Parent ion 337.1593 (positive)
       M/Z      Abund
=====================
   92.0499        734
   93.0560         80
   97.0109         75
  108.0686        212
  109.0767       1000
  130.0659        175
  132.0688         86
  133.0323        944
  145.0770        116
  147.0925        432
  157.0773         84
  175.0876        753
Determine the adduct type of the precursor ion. [M+H]+. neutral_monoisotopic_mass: 336.1508. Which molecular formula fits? C17H24N2O3S. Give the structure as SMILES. O=C(CC1CCS(=O)(=O)C1)Nc1cccc(NC2CCCC2)c1. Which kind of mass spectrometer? Bruker timsTOF Pro 2. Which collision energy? 60 eV.
